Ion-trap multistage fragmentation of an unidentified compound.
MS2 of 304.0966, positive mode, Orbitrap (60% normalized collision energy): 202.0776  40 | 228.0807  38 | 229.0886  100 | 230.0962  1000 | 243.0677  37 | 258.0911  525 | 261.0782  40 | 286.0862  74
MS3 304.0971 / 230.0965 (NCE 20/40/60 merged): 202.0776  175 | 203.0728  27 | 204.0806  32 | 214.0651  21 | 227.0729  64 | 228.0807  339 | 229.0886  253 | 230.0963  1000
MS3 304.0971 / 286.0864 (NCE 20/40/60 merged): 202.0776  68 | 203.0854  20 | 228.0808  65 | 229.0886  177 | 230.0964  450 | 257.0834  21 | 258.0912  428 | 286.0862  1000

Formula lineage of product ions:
C19H14NO3+, minus C2H2O3 gives C17H12N+
C19H14NO3+, minus H2O gives C19H12NO2+
In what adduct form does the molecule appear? [M+H]+. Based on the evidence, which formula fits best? C19H13NO3. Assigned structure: Cc1ccc2cc(-c3nc4ccccc4cc3C(=O)O)oc2c1.
